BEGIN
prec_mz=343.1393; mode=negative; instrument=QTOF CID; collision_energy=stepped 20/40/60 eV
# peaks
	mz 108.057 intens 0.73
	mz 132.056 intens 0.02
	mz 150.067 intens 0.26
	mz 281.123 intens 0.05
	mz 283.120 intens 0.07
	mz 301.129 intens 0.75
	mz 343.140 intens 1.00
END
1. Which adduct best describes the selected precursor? [M-H]-
2. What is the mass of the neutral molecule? 344.1460
3. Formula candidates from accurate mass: C8H19F3N10S (-0.3 ppm), C15H19F3N4O2 (+1.6 ppm), C21H17FN4 (+8.3 ppm); 64 CHNOPSFCl formulas within 10 ppm
4. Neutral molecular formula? C15H19F3N4O2
5. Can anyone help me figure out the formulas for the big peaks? 301.129 C13H16F3N4O-, 283.120 C15H15N4O2-, 150.067 C7H8N3O-, 108.057 C5H6N3-
6. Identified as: N-(3-acetamidopyridin-2-yl)-1-(2,2,2-trifluoroethyl)piperidine-4-carboxamide
7. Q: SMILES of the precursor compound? CC(=O)Nc1cccnc1NC(=O)C1CCN(CC(F)(F)F)CC1
